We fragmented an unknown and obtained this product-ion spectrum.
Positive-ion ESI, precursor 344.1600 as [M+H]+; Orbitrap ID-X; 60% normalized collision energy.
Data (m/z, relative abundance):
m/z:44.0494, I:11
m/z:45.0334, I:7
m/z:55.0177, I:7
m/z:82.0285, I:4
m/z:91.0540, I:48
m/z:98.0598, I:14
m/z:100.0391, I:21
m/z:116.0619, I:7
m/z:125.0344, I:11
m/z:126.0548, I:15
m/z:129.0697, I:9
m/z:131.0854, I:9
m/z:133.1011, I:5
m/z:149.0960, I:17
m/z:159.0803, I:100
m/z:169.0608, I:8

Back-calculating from [M+H]+, 344.1600 - 1.0073 yields a neutral mass of 343.1527 Da.
There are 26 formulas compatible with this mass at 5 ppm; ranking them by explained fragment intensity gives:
C13H22ClN7O2 +1.1 ppm, 100%
C18H21N3O4 -1.4 ppm, 100%
C12H22N7O3P +1.6 ppm, 100%
C11H18FN9O3 +3.1 ppm, 100%
C15H22FN3O5 -4.7 ppm, 100%
Tie-break: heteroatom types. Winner C18H21N3O4 (-1.4 ppm, RDBE 10); runner-up C13H22ClN7O2 needs more element kinds.
Explaining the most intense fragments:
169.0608 C7H9N2O3+, loss of C11H13NO
159.0803 C11H11O+, loss of C7H11N3O3
133.1011 C10H13+, loss of C8H9N3O4
131.0854 C10H11+, loss of C8H11N3O4
129.0697 C10H9+, loss of C8H13N3O4
125.0344 C5H5N2O2+, loss of C13H17NO2
116.0619 C9H8+, loss of C9H14N3O4
91.0540 C7H7+, loss of C11H15N3O4; benzyl/tropylium
45.0334 C2H5O+, loss of C16H17N3O3
Fragmentation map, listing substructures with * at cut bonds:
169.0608 *Cc1cn(CCO)c(=O)[nH]c1=O
159.0803 *C(=O)c1ccc2c(c1)CCCC2
133.1011 *c1ccc2c(c1)CCCC2
131.0854 *c1ccc2c(c1)CCCC2
The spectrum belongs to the C18H21N3O4 compound c12cc(C(=O)NCc3cn(CCO)c(=O)[nH]c3=O)ccc1CCCC2.
